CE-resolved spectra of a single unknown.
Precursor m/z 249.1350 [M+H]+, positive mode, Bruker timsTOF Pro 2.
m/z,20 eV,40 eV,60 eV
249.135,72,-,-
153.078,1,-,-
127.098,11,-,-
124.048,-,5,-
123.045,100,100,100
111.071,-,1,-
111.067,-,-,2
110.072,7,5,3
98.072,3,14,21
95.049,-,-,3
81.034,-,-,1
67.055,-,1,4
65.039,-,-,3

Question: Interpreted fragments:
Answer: 127.098 C5H11N4+; 123.045 C7H7O2+; 98.072 C4H8N3+
Question: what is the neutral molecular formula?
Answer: C12H16N4O2
Question: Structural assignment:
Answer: Cc1coc(C)c1C(=O)NCc1nnc(C)n1C
